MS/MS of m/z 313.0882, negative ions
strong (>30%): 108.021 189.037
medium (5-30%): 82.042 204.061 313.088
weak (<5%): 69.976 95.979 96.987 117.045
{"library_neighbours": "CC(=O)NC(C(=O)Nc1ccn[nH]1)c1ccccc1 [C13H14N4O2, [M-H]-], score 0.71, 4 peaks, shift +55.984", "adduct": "[M-H]-", "formula": "C14H14N6OS", "fragments": "204.061 C10H10N3S-, 108.021 C4H2N3O-, 82.042 C3H4N3-", "smiles": "CSc1cnn(-c2ccccc2)c1NC(=O)Nc1cc[nH]n1", "instrument": "Bruker timsTOF Pro 2", "collision_energy": "20/40/60 eV combined", "ccs": "172.0"}
